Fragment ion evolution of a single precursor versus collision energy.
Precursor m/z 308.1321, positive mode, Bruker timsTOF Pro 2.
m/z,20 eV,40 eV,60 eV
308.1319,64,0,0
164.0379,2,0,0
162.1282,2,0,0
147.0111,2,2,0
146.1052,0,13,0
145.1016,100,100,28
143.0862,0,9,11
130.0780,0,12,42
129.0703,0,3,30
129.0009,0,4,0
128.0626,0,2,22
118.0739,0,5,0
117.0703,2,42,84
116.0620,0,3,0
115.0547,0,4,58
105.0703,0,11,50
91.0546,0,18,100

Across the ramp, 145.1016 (C11H13+) is the base peak at the low end and 91.0546 (C7H7+) at the high end.
Adduct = [M+H]+
Fragments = 145.1016 C11H13+, 143.0862 C11H11+, 130.0780 C10H10+, 129.0703 C10H9+, 128.0626 C10H8+, 117.0703 C9H9+, 115.0547 C9H7+, 105.0703 C8H9+
Formula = C16H21NO3S
Smiles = O=C(NCC1CCCc2ccccc21)C1CCS(=O)(=O)C1
